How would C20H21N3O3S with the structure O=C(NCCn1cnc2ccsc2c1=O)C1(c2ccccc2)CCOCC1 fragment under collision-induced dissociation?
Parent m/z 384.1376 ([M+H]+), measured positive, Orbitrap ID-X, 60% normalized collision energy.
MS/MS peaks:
# mass | RelativeIntensity | label
91.0538 | 100 | C7H7+
105.0695 | 48 | C8H9+
117.0695 | 54 | C9H9+
128.0617 | 15 | C10H8+
131.0852 | 77 | C10H11+
143.0851 | 65 | C11H11+
161.0958 | 69 | C11H13O+
179.0272 | 34 | C8H7N2OS+
